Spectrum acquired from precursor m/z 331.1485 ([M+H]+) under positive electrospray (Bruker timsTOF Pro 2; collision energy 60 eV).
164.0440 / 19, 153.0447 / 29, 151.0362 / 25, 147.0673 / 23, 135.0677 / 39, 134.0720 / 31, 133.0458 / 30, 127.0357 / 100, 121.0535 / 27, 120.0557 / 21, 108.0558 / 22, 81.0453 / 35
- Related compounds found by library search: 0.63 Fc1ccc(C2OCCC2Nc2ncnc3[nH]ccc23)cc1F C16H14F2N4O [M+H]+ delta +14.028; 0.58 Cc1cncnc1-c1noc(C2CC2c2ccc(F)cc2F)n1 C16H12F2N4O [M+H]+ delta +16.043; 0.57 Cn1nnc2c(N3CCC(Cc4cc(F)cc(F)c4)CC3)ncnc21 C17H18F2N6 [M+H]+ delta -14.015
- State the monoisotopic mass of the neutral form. 330.1405
- Neutral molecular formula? C16H16F2N6
- Assign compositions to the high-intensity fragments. 164.0440 C10H6F2+, 151.0362 C9H5F2+, 133.0458 C9H6F+, 127.0357 C7H5F2+
- Functional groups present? benzene ring, piperidine, pyrimidine, aryl fluoride
- Proposed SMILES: N1(c2ncnc3c2nnn3C)CCCC(c2ccc(F)c(F)c2)C1
